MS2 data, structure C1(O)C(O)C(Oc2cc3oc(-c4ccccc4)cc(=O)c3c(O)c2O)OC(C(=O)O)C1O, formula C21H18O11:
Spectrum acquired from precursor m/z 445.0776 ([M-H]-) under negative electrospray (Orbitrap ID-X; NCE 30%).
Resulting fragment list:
>30%: m/z 269.0441
5-30%: m/z 85.0291 [C4H5O2-] 113.0241 [C5H5O3-]
<5%: m/z 59.0134 [C2H3O2-] 95.0135 [C5H3O2-] 99.0083 [C4H3O3-]
